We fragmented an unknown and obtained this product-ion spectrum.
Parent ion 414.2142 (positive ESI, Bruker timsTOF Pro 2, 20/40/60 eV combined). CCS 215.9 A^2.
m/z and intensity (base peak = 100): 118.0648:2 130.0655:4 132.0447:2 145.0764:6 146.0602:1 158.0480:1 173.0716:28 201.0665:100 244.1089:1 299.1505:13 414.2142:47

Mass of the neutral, [M+H]+ basis: 414.2142 - 1.0073 = 413.2069 Da
Candidates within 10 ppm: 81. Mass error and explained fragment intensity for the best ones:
C21H27N5O4 +1.5 ppm, 100%
C19H32FN5S2 -3.4 ppm, 100%
C15H28N9O3P +4.0 ppm, 100%
Candidate C21H27N5O4 preferred (+1.5 ppm, RDBE 11); candidates such as C19H32FN5S2 achieve the same coverage only with more heteroatom kinds.
The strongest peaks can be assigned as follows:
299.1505 C16H19N4O2+, loss of C5H9NO2
201.0665 C11H9N2O2+, loss of C10H19N3O2
173.0716 C10H9N2O+, loss of C11H19N3O3
145.0764 C9H9N2+, loss of C12H19N3O4
130.0655 C9H8N+, loss of C12H20N4O4
The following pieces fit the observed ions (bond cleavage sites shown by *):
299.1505 *CN1CCN(C(=O)c2ccc(-n3c(C)c[nH]c3=O)cc2)CC1
201.0665 *C(=O)c1ccc(-n2c(C)c[nH]c2=O)cc1
173.0716 *c1ccc(-n2c(C)c[nH]c2=O)cc1
The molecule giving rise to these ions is Cc1c[nH]c(=O)n1-c1ccc(C(=O)N2CCN(CC(=O)N3CCOCC3)CC2)cc1 (C21H27N5O4).
